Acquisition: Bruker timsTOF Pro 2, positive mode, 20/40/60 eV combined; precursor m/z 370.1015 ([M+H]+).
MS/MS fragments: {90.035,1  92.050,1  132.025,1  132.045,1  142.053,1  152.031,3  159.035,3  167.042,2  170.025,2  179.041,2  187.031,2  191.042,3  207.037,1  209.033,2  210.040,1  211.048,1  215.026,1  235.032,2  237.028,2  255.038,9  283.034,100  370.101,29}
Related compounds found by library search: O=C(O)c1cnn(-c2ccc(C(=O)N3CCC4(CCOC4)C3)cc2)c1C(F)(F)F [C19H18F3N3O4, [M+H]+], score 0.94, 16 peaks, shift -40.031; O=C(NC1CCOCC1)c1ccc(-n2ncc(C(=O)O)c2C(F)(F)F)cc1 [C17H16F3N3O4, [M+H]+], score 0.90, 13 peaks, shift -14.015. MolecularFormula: C16H14F3N3O4. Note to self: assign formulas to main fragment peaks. 283.034 C12H6F3N2O3+; 255.038 C11H6F3N2O2+. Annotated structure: O=C(O)c1cnn(-c2ccc(C(=O)N3CCOCC3)cc2)c1C(F)(F)F.
